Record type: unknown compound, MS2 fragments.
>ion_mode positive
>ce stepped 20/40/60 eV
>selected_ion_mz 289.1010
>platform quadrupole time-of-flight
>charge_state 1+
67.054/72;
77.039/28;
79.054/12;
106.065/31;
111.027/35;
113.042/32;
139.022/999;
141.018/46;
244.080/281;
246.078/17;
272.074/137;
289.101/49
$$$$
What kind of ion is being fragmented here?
[M+H]+
Formula:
C15H16N2O2S
What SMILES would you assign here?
Cc1cc(C(=O)Nc2ccc(CC(N)=O)cc2)sc1C
